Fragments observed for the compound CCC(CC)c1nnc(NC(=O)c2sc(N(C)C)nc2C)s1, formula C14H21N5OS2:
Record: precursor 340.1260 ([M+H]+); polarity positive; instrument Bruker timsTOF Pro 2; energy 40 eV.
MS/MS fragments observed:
strong (>30%): 88.0224 141.0486 143.0643 169.0434
medium (5-30%): 100.0224 128.0410 172.0915 198.0701 228.0267 270.0735 296.0643
weak (<5%): 98.0971 141.0123 155.0645 226.0107 242.0782 340.1267
